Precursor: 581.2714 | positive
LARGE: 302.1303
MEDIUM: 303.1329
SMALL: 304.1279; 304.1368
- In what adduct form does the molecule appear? [2M+Na]+
- State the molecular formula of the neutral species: C14H21N3OS
- Main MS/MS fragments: 302.1303 C14H21N3NaOS+
- Instrument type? Bruker timsTOF Pro 2
- Which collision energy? 40 eV
- Collision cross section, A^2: 244.6
